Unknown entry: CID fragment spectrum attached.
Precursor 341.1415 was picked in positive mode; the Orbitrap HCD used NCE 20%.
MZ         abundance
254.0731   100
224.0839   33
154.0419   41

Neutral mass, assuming [M+H]+: 341.1415 - 1.0073 = 340.1342 Da.
Accurate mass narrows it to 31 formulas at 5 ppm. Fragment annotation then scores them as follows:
C20H21ClN2O -0.1 ppm, 100%
C19H21N2O2P +0.5 ppm, 100%
C15H18F2N4O3 -1.4 ppm, 100%
C18H17FN4O2 +2.0 ppm, 100%
No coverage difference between C20H21ClN2O and C19H21N2O2P was observed; formula = C20H21ClN2O (-0.1 ppm, RDBE 11).
Consistent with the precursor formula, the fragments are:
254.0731 C16H13ClN+, loss of C4H9NO
224.0839 C12H15ClNO+, loss of C8H7N
154.0419 C8H9ClN+, loss of C12H13NO
Hence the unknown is CC(C)C(=O)NCC(c1ccccc1Cl)c1c[nH]c2ccccc12, corresponding to C20H21ClN2O.
Ontology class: Organoheterocyclic compounds > Indoles and derivatives > Indoles
